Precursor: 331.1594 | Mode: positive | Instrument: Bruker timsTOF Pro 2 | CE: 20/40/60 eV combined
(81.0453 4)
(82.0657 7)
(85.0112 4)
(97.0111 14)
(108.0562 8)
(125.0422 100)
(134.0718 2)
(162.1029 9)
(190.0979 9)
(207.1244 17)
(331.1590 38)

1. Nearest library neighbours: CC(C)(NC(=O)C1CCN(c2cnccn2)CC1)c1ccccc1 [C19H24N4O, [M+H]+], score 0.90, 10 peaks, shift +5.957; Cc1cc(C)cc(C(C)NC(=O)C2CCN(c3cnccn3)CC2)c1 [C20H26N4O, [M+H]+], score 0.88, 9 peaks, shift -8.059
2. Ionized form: [M+H]+
3. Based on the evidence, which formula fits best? C17H22N4OS
4. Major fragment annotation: 207.1244 C10H15N4O+; 162.1029 C9H12N3+; 125.0422 C7H9S+
5. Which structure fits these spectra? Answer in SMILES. CC(C)(NC(=O)C1CCN(c2cnccn2)CC1)c1cccs1
